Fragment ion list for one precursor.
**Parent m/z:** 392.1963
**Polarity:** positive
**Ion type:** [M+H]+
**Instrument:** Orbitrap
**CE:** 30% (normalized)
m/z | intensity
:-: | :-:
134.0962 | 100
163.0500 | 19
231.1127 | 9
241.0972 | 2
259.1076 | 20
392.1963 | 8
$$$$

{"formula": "C23H25N3O3", "smiles": "C(CCCCn1c(=O)[nH]c2ccccc2c1=O)C(=O)N1CCc2ccccc2C1"}
